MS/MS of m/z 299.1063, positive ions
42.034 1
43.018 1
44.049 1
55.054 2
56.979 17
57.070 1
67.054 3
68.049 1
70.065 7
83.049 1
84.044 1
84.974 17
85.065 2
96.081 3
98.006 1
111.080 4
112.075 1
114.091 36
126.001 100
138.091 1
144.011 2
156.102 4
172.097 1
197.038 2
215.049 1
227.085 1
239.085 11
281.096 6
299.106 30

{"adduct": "[M+H]+", "formula": "C13H18N2O4S", "precursor_ion": "C13H19N2O4S+", "fragments": "281.096 C13H17N2O3S+; 239.085 C11H15N2O2S+; 126.001 C5H4NOS+; 114.091 C6H12NO+; 70.065 C4H8N+", "neutral_losses": "H2O (water) to 281.096, C2H4O2 (acetic acid) to 239.085", "groups": "carboxylic acid, amide", "smiles": "Cc1nscc1C(=O)N(CCC(=O)O)CC1CCCO1", "instrument": "Orbitrap ID-X", "collision_energy": "stepped or merged NCE 20/30/60"}
